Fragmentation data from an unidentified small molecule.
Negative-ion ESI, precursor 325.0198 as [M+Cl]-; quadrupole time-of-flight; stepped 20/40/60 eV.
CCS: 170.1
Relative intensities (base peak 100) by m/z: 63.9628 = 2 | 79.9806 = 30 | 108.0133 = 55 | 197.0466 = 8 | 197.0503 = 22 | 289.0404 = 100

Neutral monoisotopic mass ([M+Cl]-): 325.0198 - 34.9694 = 290.0504 Da
64 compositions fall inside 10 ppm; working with C11H15ClN2O3S (+4.2 ppm; RDBE 5).
Annotated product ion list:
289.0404 C11H14ClN2O3S-, loss of hydrogen chloride (ClH)
197.0466 C9H10ClN2O-, loss of C2H5ClO2S
108.0133 C2H6NO2S-, loss of C9H9Cl2NO
79.9806 H2NO2S-, loss of C11H13Cl2NO
The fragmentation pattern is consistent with N(CCNS(=O)(=O)CC)C(=O)c1ccc(Cl)cc1, formula C11H15ClN2O3S.
